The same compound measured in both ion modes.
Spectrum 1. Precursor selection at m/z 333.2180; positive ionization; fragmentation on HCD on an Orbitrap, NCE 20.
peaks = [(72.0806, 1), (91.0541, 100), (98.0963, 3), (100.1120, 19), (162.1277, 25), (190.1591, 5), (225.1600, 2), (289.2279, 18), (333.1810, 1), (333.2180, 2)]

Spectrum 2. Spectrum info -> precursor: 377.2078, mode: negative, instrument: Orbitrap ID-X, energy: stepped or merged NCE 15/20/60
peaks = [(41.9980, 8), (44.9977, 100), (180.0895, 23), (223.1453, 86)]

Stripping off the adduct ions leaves 332.2107 from 333.2180 as [M+H]+; 332.2096 from 377.2078 as [M+HCOO]-.
formula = C19H28N2O3
fragments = from the [M+H]+ precursor, 289.2279 C18H29N2O+; 162.1277 C11H16N+; 100.1120 C6H14N+; 91.0541 C7H7+
smiles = CC(C)C(NC(=O)OCc1ccccc1)C(=O)NC1CCCCC1
